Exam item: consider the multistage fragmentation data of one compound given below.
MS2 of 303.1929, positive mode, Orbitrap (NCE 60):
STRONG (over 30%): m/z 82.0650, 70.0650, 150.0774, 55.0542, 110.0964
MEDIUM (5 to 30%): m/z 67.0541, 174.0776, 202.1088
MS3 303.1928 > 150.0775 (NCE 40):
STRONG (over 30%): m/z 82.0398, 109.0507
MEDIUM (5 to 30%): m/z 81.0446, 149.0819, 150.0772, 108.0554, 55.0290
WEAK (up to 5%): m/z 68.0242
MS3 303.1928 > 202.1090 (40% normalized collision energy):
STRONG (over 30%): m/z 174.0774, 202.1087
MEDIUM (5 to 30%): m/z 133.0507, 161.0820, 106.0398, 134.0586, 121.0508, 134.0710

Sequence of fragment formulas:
C15H23N6O+ -(C9H15NO)-> C6H8N5+
C15H23N6O+ -(C5H11NO)-> C10H12N5+
{"adduct": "[M+H]+", "formula": "C15H22N6O", "smiles": "C1CC(N2CCC(Nc3nccn4c(C)nnc34)C2)CCO1"}
